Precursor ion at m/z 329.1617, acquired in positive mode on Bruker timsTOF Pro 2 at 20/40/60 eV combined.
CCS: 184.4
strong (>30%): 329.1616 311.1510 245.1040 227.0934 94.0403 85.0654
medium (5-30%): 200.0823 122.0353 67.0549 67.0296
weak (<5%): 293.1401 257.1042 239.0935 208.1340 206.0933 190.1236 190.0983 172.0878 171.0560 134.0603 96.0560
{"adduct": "[M+H]+", "neutral_mass": "328.1535", "fragments": "227.0934 C12H11N4O+; 94.0403 C4H4N3+; 85.0654 C5H9O+", "formula": "C17H20N4O3", "smiles": "Cc1ccc(NC(=O)c2nccnc2N)c(OCC2CCCO2)c1"}
